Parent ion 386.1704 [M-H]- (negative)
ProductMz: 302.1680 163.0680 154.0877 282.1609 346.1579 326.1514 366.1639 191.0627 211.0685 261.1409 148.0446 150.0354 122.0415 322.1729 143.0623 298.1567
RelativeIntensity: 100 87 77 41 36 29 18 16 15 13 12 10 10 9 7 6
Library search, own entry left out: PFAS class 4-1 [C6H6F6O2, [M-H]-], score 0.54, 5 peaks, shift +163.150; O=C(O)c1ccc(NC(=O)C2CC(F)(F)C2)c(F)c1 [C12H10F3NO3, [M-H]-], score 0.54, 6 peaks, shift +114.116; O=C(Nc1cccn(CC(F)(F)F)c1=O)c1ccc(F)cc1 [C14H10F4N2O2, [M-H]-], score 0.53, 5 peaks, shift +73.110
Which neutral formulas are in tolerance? C20H28ClF2NO2 (0.0 ppm), C18H24F3N3O3 (+1.8 ppm), C16H29F3NO4P (-2.5 ppm), C17H35Cl2NO2S (+2.9 ppm), C16H32ClFNO4P (+9.1 ppm); 81 CHNOPSFCl formulas within 10 ppm
Candidate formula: C18H24F3N3O3
For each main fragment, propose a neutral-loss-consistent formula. 366.1639 C18H22F2N3O3-; 346.1579 C18H21FN3O3-; 326.1514 C18H20N3O3-; 282.1609 C17H20N3O-; 211.0685 C10H9F2N2O-; 191.0627 C10H8FN2O-; 163.0680 C9H8FN2-; 154.0877 C8H12NO2-
double_bond_equivalents: 7
Please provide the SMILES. CC(C(=O)N1CCCC2(CC2C(=O)O)C1)c1c(C)nn(CC(F)(F)F)c1C
MS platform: Bruker timsTOF Pro 2
Energy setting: 40 eV
CCS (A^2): 183.0
